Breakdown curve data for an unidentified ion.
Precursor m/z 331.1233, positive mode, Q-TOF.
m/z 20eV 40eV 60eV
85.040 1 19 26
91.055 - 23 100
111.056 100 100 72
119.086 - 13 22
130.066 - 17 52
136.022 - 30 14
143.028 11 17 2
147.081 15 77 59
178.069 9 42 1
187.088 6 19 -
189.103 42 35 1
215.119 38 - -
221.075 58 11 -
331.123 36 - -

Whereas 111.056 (C5H7N2O+) is the most intense fragment under gentle conditions, 91.055 (C7H7+) prevails under harsh ones.
1. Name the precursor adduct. [M+H]+
2. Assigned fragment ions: 221.075 C11H13N2OS+; 189.103 C11H13N2O+; 187.088 C11H11N2O+; 143.028 C5H7N2OS+; 119.086 C9H11+; 111.056 C5H7N2O+; 91.055 C7H7+; 85.040 C3H5N2O+
3. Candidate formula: C16H18N4O2S
4. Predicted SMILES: Cc1nnc(C(C)Sc2nnc(-c3ccc(C(C)C)cc3)o2)o1
